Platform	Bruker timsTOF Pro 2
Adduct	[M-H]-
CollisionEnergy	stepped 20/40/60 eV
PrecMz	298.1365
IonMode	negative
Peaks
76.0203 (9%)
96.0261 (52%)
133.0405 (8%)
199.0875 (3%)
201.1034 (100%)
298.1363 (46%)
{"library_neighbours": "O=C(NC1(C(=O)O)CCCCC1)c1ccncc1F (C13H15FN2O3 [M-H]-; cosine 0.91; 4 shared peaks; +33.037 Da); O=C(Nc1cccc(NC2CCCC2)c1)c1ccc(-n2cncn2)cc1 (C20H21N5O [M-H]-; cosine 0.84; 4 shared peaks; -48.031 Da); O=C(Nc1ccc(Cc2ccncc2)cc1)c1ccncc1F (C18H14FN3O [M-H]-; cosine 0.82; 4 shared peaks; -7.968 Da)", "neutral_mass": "299.1434", "formula": "C17H18FN3O", "precursor_ion": "C17H17FN3O-", "fragments": "201.1034 C12H13N2O-; 133.0405 C7H5N2O-; 96.0261 C5H3FN-", "smiles": "O=C(Nc1cccc(NC2CCCC2)c1)c1ccncc1F", "name": "N-[3-(cyclopentylamino)phenyl]-3-fluoropyridine-4-carboxamide"}
